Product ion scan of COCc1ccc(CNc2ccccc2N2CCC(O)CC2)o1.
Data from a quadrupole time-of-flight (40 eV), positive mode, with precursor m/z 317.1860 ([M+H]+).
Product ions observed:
strong (>30%): 97.066 [C6H9O+] 125.060 [C7H9O2+]
medium (5-30%): 82.043 [C5H6O+] 83.050 [C5H7O+]
weak (<5%): 67.055 [C5H7+] 93.035 [C6H5O+] 95.050 [C6H7O+] 119.061 [C7H7N2+] 147.092 [C9H11N2+] 173.108 [C11H13N2+] 175.124 [C11H15N2+] 192.127 [C11H16N2O+]
Ion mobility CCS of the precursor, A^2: 168.2
